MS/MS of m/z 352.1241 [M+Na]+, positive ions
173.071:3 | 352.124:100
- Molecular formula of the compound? C15H18F3N3O2
- Unsaturation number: 7
- Structure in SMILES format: O=C(C1CN(c2cccc(C(F)(F)F)n2)CCO1)N1CCCC1
- MS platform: Orbitrap ID-X
- Energy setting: stepped or merged NCE 20/45/60
